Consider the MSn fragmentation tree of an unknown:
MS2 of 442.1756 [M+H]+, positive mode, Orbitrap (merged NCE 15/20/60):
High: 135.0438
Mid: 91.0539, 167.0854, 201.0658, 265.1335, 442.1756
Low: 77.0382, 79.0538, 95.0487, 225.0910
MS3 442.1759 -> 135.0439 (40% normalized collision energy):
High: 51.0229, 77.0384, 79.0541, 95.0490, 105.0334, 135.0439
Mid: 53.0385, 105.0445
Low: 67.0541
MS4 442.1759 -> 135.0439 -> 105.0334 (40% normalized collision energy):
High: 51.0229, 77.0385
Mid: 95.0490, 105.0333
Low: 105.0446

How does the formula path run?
C26H24N3O4+ -(C18H17N3O2)-> C8H7O2+ -(CH2O)-> C7H5O+
Q: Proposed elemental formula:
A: C26H23N3O4
Q: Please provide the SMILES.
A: O=C(NCc1ccc2c(c1)OCO2)c1cn(Cc2ccccc2)nc1OCc1ccccc1
